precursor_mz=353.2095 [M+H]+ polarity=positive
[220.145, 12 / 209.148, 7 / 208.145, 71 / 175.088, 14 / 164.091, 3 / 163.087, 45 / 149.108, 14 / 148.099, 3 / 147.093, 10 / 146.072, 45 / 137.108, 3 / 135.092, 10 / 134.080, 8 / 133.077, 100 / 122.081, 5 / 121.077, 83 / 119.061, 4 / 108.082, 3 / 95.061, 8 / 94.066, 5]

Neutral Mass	352.2012
Candidate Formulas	C16H33O6P (+2.1 ppm), C19H24N6O (+3.0 ppm), C14H30FN4O3P (-4.9 ppm), C14H24F4N6 (+6.7 ppm), C16H30F2N2O2S (+7.4 ppm); 36 CHNOPSFCl formulas within 10 ppm
Formula	C19H24N6O
Fragments	208.145 C11H18N3O+, 163.087 C9H11N2O+, 146.072 C8H8N3+, 133.077 C8H9N2+, 121.077 C7H9N2+
Smiles	CCN1C(=O)CCC(CNc2nccc(C)c2C#N)C1c1cnn(C)c1
Instrument	Bruker timsTOF Pro 2
Collision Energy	40 eV
Ccs	186.7
